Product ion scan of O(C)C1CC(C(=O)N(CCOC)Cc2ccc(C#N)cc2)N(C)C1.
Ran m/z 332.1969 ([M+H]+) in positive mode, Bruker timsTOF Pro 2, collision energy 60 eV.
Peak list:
| m/z | rel. int. | ion |
|---|---|---|
| 82.065 | 100 | C5H8N+ |
| 114.092 | 11 | C6H12NO+ |
| 67.042 | 8 | C4H5N+ |
| 80.050 | 3 | C5H6N+ |
CCS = 182.1
